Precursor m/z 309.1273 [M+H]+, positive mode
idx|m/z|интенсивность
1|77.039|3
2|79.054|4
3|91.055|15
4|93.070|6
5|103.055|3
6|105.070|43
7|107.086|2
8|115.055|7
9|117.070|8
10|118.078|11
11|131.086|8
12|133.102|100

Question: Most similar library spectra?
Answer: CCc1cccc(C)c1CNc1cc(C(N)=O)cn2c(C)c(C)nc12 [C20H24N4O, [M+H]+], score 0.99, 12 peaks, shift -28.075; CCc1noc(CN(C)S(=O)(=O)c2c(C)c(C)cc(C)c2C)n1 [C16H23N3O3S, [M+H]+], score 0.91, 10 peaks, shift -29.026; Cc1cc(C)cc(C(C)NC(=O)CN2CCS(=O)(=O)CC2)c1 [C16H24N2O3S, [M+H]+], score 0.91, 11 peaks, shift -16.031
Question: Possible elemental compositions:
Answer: C23H16O (-0.3 ppm), C15H20N2O3S (+1.8 ppm), C13H22F2N2S2 (+2.5 ppm), C10H21ClN6OS (+4.6 ppm), C12H18F2N2O5 (+5.3 ppm); 42 CHNOPSFCl formulas within 10 ppm
Question: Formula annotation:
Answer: C15H20N2O3S
Question: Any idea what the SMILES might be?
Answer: Cc1cc(C)c(C)c(S(=O)(=O)Nc2c(C)noc2C)c1C
Question: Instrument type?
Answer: Bruker timsTOF Pro 2
Question: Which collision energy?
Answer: 40 eV
Question: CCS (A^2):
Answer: 169.8
